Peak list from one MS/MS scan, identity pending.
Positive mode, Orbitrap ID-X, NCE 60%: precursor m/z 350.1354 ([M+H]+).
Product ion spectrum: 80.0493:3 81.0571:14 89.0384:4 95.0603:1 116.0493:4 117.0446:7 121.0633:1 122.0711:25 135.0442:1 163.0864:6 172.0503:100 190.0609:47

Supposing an [M+H]+ ion, M works out to 350.1354 - 1.0073 = 349.1281 Da.
Mass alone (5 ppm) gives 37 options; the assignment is C17H15N7O2, error -1.7 ppm, RDBE 14.
Fragment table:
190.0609 C9H8N3O2+, loss of C8H8N4
172.0503 C9H6N3O+, loss of C8H10N4O
122.0711 C6H8N3+, loss of C11H8N4O2
81.0571 C5H7N+, loss of C12H9N6O2
Fragments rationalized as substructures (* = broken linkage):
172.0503 *C(=O)c1cnn(-c2ccccc2)n1
81.0571 *c1cccn1C
In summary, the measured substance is Cn1cccc1-c1noc(CNC(=O)c2cnn(-c3ccccc3)n2)n1, of composition C17H15N7O2.
